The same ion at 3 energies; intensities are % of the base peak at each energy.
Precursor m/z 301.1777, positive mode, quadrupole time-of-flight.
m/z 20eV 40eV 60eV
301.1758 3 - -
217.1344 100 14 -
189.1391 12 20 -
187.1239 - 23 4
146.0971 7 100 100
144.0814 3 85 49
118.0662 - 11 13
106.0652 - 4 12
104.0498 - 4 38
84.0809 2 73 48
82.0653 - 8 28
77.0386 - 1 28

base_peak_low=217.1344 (C13H17N2O+); base_peak_high=146.0971 (C10H12N+)
1. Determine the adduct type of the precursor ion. [M+H]+
2. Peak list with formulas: 217.1344 C13H17N2O+, 189.1391 C12H17N2+, 187.1239 C12H15N2+, 146.0971 C10H12N+, 144.0814 C10H10N+, 118.0662 C8H8N+, 106.0652 C7H8N+, 104.0498 C7H6N+
3. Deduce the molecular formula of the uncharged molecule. C15H20N6O
4. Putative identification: 3-{methyl[(1-methyl-1H-1,2,3,4-tetrazol-5-yl)methyl]amino}-1-phenylpiperidin-2-one
5. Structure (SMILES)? n1(C)nnnc1CN(C)C1CCCN(c2ccccc2)C1=O
